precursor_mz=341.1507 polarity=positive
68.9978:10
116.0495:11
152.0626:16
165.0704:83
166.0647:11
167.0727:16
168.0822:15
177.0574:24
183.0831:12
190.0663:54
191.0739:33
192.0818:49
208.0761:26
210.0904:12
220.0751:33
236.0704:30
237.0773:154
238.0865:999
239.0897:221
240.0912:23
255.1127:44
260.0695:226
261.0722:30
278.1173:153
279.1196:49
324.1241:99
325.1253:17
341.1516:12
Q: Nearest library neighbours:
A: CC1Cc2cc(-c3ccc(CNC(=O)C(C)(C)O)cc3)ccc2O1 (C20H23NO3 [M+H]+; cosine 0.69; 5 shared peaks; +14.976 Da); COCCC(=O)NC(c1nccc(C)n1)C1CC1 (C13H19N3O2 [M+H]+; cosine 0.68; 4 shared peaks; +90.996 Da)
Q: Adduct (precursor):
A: [M+NH4]+
Q: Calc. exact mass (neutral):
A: 323.1158
Q: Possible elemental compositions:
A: C19H17NO4 (+3.5 ppm), C11H19ClF5N3 (-5.9 ppm), C19H18ClN3 (-6.3 ppm), C10H16F3N7S (+8.9 ppm); 49 CHNOPSFCl formulas within 10 ppm
Q: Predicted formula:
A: C19H17NO4
Q: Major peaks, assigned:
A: 324.1241 C19H18NO4+; 278.1173 C18H16NO2+; 260.0695 C17H10NO2+; 238.0865 C15H12NO2+; 237.0773 C15H11NO2+; 192.0818 C14H10N+; 190.0663 C14H8N+; 165.0704 C13H9+
Q: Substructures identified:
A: carboxylic acid, nitrile, benzene ring
Q: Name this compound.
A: 2-{[5-(3-cyanophenyl)-2,3-dihydro-1-benzofuran-6-yl]oxy}-2-methylpropanoic acid
Q: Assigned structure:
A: CC(C)(Oc1cc2c(cc1-c1cccc(C#N)c1)CCO2)C(=O)O
Q: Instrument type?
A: Bruker timsTOF Pro 2
Q: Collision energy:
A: 20/40/60 eV combined
Q: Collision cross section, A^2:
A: 181.8
